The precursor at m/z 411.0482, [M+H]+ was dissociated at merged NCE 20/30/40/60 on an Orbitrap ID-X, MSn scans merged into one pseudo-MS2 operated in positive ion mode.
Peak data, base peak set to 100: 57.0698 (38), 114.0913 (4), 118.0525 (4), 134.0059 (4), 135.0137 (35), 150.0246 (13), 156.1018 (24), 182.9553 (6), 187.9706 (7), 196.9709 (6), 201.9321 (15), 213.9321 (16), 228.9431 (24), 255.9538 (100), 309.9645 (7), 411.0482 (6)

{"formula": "C16H19BrN4O2S", "groups": "amide; pyridine; thiazole; aryl bromide", "smiles": "CC(C)(C)C(=O)NCCC(=O)Nc1nc(-c2ccc(Br)cn2)cs1"}
